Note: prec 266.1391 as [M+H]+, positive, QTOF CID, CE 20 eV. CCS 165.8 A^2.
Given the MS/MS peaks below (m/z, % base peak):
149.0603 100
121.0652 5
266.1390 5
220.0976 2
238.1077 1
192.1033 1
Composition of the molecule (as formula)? C14H19NO4. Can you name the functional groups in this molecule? ester; amide; methoxy; benzene ring. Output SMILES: CCOCC(=O)N(C)Cc1ccc(C(=O)OC)cc1.
